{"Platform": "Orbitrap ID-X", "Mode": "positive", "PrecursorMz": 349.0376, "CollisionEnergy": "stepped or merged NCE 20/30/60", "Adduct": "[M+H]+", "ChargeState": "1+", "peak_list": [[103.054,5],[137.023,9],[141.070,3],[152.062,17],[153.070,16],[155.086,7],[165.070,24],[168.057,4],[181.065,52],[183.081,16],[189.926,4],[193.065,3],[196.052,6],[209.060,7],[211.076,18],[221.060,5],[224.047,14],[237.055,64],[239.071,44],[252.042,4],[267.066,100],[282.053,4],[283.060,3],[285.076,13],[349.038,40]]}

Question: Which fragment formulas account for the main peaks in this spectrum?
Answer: 267.066 C16H11O4+, 239.071 C15H11O3+, 237.055 C15H9O3+, 224.047 C14H8O3+, 211.076 C14H11O2+
Question: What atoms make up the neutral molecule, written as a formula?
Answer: C16H12O7S
Question: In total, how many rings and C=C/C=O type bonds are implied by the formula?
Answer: 11
Question: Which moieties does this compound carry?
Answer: phenol; methoxy; sulfonic acid; benzene ring
Question: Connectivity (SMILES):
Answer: COc1ccc(-c2coc3cc(O)ccc3c2=O)cc1S(=O)(=O)O
